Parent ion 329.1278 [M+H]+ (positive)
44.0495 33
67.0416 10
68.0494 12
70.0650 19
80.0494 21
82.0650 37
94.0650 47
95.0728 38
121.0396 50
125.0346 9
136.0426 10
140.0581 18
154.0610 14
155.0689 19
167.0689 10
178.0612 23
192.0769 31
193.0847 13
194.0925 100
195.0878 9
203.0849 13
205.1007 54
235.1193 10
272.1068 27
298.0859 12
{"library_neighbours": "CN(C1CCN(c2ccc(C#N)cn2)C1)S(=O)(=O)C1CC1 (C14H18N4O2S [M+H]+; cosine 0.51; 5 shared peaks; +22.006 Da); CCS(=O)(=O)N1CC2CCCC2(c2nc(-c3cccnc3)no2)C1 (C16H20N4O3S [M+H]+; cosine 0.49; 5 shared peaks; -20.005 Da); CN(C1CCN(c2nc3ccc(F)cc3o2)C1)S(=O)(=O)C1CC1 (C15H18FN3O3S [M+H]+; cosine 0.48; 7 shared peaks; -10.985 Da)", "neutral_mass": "328.1205", "candidate_formulas": "C13H20N4O4S (0.0 ppm), C13H26ClO5P (-0.3 ppm), C16H16F4N2O (+2.0 ppm), C14H13FN8O (+2.7 ppm); 30 CHNOPSFCl formulas within 5 ppm", "formula": "C13H20N4O4S", "fragments": "205.1007 C8H17N2O2S+, 194.0925 C9H12N3O2+, 192.0769 C9H10N3O2+, 178.0612 C8H8N3O2+, 95.0728 C6H9N+, 94.0650 C6H8N+, 82.0650 C5H8N+, 44.0495 C2H6N+", "smiles": "C1C2CN(c3cc(=O)n(C)c(=O)[nH]3)CC2CN1S(=O)(=O)CC", "instrument": "Orbitrap ID-X", "collision_energy": "NCE 60%"}
